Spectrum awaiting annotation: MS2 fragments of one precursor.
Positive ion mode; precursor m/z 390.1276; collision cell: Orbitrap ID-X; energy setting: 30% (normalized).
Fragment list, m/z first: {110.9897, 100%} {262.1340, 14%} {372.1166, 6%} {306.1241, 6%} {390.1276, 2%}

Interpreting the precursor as [M+H]+ gives M = 390.1276 - 1.0073, i.e. 389.1203 Da.
Entry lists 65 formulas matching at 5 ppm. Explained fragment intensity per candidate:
C16H24ClF4NOS 0.0 ppm, 100%
C22H19N3O2S +1.4 ppm, 100%
C19H20FN3O3S -1.6 ppm, 100%
C14H20F5N3O2S +1.8 ppm, 100%
C12H17F2N9O2S +2.4 ppm, 100%
Tie-break: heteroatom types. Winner C22H19N3O2S (+1.4 ppm, RDBE 15); runner-up C19H20FN3O3S needs more element kinds.
So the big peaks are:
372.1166 C22H18N3OS+, loss of water (H2O)
306.1241 C18H16N3O2+, loss of C4H4S
262.1340 C17H16N3+, loss of C5H4O2S
110.9897 C5H3OS+, loss of C17H17N3O
With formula C22H19N3O2S, the structure that explains the spectrum is [nH]1c(=O)c(-c2cc(C(C)C)ccc2NC(=O)c2cccs2)nc2ccccc12.
